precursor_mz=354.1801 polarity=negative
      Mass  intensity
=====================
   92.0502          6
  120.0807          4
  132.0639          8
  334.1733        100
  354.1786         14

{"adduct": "[M-H]-", "neutral_mass": "355.1871", "formula": "C18H24F3N3O", "fragments": "334.1733 C18H22F2N3O-; 132.0639 C6H8F2N-; 120.0807 C8H10N-; 92.0502 C6H6N-", "neutral_losses": "FH (hydrogen fluoride) to 334.1733", "smiles": "O=C(NC1CCN(c2ccccc2)CC1)N1CCCC(C(F)(F)F)C1", "instrument": "Bruker timsTOF Pro 2", "collision_energy": "stepped 20/40/60 eV", "ccs": "187.0"}
